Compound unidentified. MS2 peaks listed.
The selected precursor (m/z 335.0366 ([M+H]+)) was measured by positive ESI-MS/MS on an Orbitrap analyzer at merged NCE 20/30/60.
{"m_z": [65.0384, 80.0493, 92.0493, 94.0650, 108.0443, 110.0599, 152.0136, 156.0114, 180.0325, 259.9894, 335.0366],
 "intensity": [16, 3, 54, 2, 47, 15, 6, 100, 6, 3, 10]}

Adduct [M+H]+ -> M = 335.0366 - 1.0073 = 334.0293 Da
Of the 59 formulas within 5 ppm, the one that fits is C14H11ClN4O2S (+0.6 ppm, RDBE 11).
The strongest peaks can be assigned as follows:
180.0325 C8H7ClN3+, loss of C6H5NO2S
156.0114 C6H6NO2S+, loss of C8H6ClN3
92.0493 C6H6N+, loss of C8H6ClN3O2S
Rough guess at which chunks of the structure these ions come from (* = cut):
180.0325 *Nc1cnc2c(Cl)cccc2n1
156.0114 *S(=O)(=O)c1ccc(N)cc1
92.0493 *c1ccc(N)cc1
Taken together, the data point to Chlorsulfaquinoxaline (C14H11ClN4O2S; c1(Cl)cccc2nc(NS(=O)(=O)c3ccc(N)cc3)cnc12).
